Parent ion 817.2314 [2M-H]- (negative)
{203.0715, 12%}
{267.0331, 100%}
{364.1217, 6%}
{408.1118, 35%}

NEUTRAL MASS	409.1195
FORMULA	C19H23NO7S
PRECURSOR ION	C38H45N2O14S2-
SMILES	CCOC(=O)c1oc2ccc(S(=O)(=O)N3CCCCCC3C(=O)O)cc2c1C
INSTRUMENT	Bruker timsTOF Pro 2
COLLISION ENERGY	60 eV
CCS	265.4
